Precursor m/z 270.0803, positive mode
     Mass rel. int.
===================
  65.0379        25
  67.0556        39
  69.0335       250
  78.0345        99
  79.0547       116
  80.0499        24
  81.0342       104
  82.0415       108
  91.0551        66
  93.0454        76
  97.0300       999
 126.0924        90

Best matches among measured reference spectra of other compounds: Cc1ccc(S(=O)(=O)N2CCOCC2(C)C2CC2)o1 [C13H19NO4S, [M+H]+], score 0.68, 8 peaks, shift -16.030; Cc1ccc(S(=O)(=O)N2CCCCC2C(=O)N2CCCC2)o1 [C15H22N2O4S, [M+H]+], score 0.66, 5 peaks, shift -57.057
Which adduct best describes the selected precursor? [M+H-H2O]+
Which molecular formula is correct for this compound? C12H17NO5S
Any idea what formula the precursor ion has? C12H16NO4S+
Resolved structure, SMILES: Cc1ccc(S(=O)(=O)NC2CCC(CC(=O)O)C2)o1
State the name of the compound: rac-2-[(1R,3S)-3-(5-methylfuran-2-sulfonamido)cyclopentyl]acetic acid
MS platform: Bruker timsTOF Pro 2
Energy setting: 60 eV
CCS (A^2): 160.4
